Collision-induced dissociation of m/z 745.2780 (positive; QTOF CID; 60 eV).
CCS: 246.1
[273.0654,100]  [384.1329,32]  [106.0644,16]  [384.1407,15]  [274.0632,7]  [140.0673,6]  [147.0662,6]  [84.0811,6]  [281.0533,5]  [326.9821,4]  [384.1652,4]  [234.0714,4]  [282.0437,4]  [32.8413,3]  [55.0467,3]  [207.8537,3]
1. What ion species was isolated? [2M+Na]+
2. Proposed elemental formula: C18H20FN3O4
3. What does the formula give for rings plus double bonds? 10
4. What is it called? 1-{3-[3-(3-fluoro-4-methylphenyl)-1,2,4-oxadiazol-5-yl]propanoyl}piperidine-2-carboxylic acid
5. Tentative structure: Cc1ccc(-c2noc(CCC(=O)N3CCCCC3C(=O)O)n2)cc1F
